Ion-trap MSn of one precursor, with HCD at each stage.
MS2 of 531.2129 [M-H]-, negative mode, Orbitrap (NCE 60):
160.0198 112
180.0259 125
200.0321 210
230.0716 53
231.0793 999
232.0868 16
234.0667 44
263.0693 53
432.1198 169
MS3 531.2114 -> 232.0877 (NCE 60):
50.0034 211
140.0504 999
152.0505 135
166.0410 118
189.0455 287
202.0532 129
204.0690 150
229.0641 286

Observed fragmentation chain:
C29H26F3N6O- -(C14H16F3N3O)-> C15H10N3-
{"formula": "C29H27F3N6O", "smiles": "Cc1ccc(C(=O)Nc2ccc(CN3CCN(C)CC3)c(C(F)(F)F)c2)cc1C#Cc1cnc2cccnn12", "name": "Ponatinib"}
